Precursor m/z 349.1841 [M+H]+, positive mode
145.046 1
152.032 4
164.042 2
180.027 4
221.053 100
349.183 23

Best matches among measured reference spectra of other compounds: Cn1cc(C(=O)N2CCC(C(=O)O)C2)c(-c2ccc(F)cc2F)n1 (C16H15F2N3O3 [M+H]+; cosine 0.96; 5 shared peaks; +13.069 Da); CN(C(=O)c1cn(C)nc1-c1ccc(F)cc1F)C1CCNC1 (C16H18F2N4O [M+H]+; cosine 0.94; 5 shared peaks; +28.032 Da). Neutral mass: 348.1762. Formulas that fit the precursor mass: C18H22F2N4O (+1.9 ppm), C16H27F2N2O2P (-2.9 ppm), C12H24F4N4O3 (-4.7 ppm), C8H26ClFN10S (+9.5 ppm); 45 CHNOPSFCl formulas within 10 ppm. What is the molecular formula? C18H22F2N4O. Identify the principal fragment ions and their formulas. 221.053 C11H7F2N2O+. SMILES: CN(C)C1CCN(C(=O)c2cn(C)nc2-c2ccc(F)cc2F)CC1. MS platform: Bruker timsTOF Pro 2. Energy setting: 20/40/60 eV combined. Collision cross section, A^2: 178.0.
